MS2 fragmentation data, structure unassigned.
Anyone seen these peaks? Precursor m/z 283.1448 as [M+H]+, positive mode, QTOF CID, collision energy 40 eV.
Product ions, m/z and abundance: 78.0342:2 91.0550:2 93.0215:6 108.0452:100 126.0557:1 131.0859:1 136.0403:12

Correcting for [M+H]+, the parent compound comes out at 283.1448 - 1.0073 = 282.1375 Da.
Of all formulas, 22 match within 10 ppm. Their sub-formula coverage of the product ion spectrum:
C14H19FN2O3 -1.6 ppm, 100%
C17H18N2O2 +2.5 ppm, 100%
C12H19ClN6 +5.5 ppm, 100%
C14H22N2O2S -9.5 ppm, 100%
C12H19ClN6 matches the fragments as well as C17H18N2O2; still, the formula is C17H18N2O2 (+2.5 ppm, RDBE 10).
Product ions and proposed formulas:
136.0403 C7H6NO2+, loss of C10H13N
108.0452 C6H6NO+, loss of C11H13NO
93.0215 C5H3NO+, loss of C12H16NO
Product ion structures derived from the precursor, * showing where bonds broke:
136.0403 *C(=O)c1ccc(OC)cn1
108.0452 *c1ccc(OC)cn1
93.0215 *Oc1ccc(*)nc1
Spectrum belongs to 5-methoxy-2-(3-phenylpyrrolidine-1-carbonyl)pyridine (C17H18N2O2); structure given as C1(c2ccccc2)CCN(C(=O)c2ccc(OC)cn2)C1.
